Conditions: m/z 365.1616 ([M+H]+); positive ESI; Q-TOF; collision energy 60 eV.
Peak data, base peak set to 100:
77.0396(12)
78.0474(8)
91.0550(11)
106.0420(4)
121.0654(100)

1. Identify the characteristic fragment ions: 121.0654 = methoxybenzyl, 91.0550 = benzyl/tropylium, 77.0396 = phenyl
2. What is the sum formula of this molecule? C20H20N4O3
3. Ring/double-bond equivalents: 13
4. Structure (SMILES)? COc1ccc(CCc2nnc(-c3cnc4onc(C(C)C)c4c3)o2)cc1
